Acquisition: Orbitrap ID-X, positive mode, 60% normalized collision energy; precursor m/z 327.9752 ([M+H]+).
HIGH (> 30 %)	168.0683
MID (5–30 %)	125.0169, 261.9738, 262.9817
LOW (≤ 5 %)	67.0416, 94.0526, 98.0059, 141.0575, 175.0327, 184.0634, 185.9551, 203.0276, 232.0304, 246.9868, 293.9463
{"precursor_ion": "C11H11BrN3O2S+", "formula": "C11H10BrN3O2S", "smiles": "NS(=O)(=O)c1cnccc1Nc1cccc(Br)c1"}
